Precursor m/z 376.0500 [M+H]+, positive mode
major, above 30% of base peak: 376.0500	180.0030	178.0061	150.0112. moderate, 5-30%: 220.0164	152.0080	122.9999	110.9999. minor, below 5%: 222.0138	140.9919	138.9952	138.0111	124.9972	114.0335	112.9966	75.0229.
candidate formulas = C11H19Cl2N3O5S (+1.3 ppm), C17H11ClFN3O4 (+1.4 ppm), C10H13F3N3O7P (-4.3 ppm), C12H11ClF5N3O3 (+4.8 ppm), C14H17NO7S2 (-5.1 ppm); 164 CHNOPSFCl formulas within 10 ppm
formula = C17H11ClFN3O4
fragments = 220.0164 C11H7ClNO2+; 110.9999 C6H4Cl+
smiles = Clc1ccccc1-c1noc(C)c1C(=O)Nc1cc([N+](=O)[O-])ccc1F
name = 3-(2-chlorophenyl)-N-(2-fluoro-5-nitrophenyl)-5-methyl-1,2-oxazole-4-carboxamide
instrument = Bruker timsTOF Pro 2
collision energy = 20/40/60 eV combined
ccs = 180.2
